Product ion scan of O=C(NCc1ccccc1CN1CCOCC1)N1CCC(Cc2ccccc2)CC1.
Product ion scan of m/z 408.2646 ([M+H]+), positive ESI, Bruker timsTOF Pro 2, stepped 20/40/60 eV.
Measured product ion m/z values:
86.0606=3 C4H8NO+ | 91.0550=29 C7H7+ | 105.0708=13 C8H9+ | 117.0708=7 C9H9+ | 118.0665=9 C8H8N+ | 119.0501=8 C8H7O+ | 146.0612=62 C9H8NO+ | 176.1443=16 C12H18N+ | 190.1236=14 C12H16NO+ | 202.1231=4 C13H16NO+ | 233.1292=100 C13H17N2O2+ | 408.2656=38 C25H34N3O2+
Ion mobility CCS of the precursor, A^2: 203.4
